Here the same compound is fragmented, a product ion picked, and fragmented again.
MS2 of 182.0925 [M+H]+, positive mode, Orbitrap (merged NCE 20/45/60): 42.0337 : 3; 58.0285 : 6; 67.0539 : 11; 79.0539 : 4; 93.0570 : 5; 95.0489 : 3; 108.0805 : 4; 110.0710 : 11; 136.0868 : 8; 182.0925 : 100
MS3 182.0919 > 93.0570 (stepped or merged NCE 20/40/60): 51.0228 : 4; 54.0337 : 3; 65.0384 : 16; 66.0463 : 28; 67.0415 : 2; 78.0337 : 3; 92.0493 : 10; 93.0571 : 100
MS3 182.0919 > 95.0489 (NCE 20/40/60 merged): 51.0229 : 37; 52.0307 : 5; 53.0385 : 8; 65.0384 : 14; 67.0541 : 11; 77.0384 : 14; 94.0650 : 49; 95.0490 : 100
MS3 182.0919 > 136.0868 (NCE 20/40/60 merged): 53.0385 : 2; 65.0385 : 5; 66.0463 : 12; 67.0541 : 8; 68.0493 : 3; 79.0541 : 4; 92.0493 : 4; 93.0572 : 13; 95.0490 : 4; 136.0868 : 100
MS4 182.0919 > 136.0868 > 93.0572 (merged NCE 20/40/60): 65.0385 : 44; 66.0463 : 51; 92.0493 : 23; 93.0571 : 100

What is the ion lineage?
C8H12N3O2+ -(CH2O2)-> C7H10N3+ -(CH3N2)-> C6H7N+
formula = C8H11N3O2
smiles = Cn1nnc2c1CC(C(=O)O)CC2
